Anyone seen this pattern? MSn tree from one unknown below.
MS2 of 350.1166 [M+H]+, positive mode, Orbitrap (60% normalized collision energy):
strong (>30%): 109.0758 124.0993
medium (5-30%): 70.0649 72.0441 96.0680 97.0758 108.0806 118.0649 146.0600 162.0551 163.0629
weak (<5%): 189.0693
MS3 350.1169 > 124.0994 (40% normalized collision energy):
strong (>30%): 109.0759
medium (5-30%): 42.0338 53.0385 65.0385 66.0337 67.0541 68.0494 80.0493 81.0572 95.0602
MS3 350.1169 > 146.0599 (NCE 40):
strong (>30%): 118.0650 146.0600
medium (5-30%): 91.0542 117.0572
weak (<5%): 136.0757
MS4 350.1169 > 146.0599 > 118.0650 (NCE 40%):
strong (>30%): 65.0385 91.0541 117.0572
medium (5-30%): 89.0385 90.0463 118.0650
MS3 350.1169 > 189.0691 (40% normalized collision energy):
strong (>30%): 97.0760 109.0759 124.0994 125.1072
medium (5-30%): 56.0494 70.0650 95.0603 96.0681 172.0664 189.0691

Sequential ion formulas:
C16H20N3O4S+ -(C9H8NO4S)-> C7H12N2+
C16H20N3O4S+ -(C7H12N2O3S)-> C9H8NO+ -(CO)-> C8H8N+
C16H20N3O4S+ -(C9H7NO2)-> C7H13N2O2S+
1. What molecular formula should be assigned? C16H19N3O4S
2. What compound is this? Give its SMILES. CCn1nc(C)c(S(=O)(=O)N2CCc3cc(C(=O)O)ccc32)c1C
